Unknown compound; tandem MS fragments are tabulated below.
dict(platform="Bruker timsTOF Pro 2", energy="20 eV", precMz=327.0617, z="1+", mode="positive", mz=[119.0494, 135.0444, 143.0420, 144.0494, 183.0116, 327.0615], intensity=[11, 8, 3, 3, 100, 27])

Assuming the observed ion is [M+H]+, M is 327.0617 - 1.0073 = 326.0544 Da.
Of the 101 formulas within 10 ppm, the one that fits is C14H12F2N2O3S (+2.3 ppm, RDBE 9).
Fragment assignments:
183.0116 C8H7O3S+, loss of C6H6F2N2
143.0420 C6H5F2N2+, loss of C8H8O3S
119.0494 C8H7O+, loss of C6H6F2N2O2S
Candidate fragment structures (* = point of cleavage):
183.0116 *S(=O)(=O)c1ccc2c(c1)CCO2
143.0420 *N(C)c1ncc(F)cc1F
119.0494 *c1ccc2c(c1)CCO2
Pretty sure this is N-(3,5-difluoropyridin-2-yl)-N-methyl-2,3-dihydro-1-benzofuran-5-sulfonamide, C14H12F2N2O3S, SMILES CN(c1ncc(F)cc1F)S(=O)(=O)c1ccc2c(c1)CCO2.
